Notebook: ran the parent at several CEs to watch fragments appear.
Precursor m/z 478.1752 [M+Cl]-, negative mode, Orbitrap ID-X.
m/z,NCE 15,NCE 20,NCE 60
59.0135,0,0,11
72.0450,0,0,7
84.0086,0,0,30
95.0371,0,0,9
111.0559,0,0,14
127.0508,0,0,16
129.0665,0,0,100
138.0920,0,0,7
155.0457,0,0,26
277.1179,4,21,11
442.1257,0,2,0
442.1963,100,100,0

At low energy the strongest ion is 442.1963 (C23H28N3O6-), but at high energy 129.0665 (C5H9N2O2-) outgrows it.
Assign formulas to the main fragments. 442.1963 C23H28N3O6-, 155.0457 C6H7N2O3-, 129.0665 C5H9N2O2-, 127.0508 C5H7N2O2-, 111.0559 C5H7N2O-, 84.0086 C3H2NO2-, 59.0135 C2H3O2-. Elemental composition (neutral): C23H29N3O6. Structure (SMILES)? c1cccc(C(CC(=O)O)NC(=O)C2CC(O)CN2C(=O)C(c2cc(C)no2)C(C)C)c1. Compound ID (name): VHL Ligand 8.
